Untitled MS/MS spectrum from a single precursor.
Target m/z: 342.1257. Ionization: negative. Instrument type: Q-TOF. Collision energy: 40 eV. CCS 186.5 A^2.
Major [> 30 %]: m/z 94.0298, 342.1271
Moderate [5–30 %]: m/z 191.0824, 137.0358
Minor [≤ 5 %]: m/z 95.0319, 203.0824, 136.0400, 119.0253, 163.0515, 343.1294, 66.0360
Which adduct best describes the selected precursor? [M-H]-
MolecularFormula: C18H18FN3O3
Candidate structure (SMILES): O=C(NC1CCN(C(=O)c2ccccc2F)CC1)c1ncccc1O
Best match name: N-[1-(2-fluorobenzoyl)piperidin-4-yl]-3-hydroxypyridine-2-carboxamide
